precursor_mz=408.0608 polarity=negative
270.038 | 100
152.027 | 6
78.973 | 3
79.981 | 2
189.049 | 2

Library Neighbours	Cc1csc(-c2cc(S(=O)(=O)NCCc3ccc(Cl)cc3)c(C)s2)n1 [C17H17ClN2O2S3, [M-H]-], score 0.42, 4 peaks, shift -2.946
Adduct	[M-H]-
Candidate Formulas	C18H20ClN3O2S2 (-1.1 ppm), C18H11F4N3O4 (-1.2 ppm), C13H20ClF3NO6P (+2.9 ppm), C10H17FN9O2PS2 (+3.1 ppm); 109 CHNOPSFCl formulas within 5 ppm
Formula	C18H20ClN3O2S2
Fragments	270.038 C10H12N3O2S2-; 152.027 C8H7ClN-
Smiles	Cc1cc(-c2c(C)sc(C)c2S(=O)(=O)NCCc2ccc(Cl)cc2)n[nH]1
Name	N-[2-(4-CHLOROPHENYL)ETHYL]-2,5-DIMETHYL-4-(3-METHYL-1H-PYRAZOL-5-YL)THIOPHENE-3-SULFONAMIDE
Instrument	Orbitrap ID-X
Collision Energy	NCE 30%
